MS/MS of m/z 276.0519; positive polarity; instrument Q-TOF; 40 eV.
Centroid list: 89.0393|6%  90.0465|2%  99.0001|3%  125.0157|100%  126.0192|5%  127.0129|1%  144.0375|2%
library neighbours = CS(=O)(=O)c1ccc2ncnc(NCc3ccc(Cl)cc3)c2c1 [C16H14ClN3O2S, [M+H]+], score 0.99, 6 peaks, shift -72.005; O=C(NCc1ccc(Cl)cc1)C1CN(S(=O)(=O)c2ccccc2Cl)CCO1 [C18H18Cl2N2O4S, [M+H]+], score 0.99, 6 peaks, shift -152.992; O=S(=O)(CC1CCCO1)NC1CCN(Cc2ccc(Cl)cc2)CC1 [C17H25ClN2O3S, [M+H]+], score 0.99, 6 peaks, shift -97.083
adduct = [M+H]+
formula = C11H9ClF3N3
fragments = 125.0157 C7H6Cl+; 89.0393 C7H5+
groups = benzene ring; imidazole; trifluoromethyl; aryl chloride
smiles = FC(F)(F)c1c[nH]c(NCc2ccccc2Cl)n1
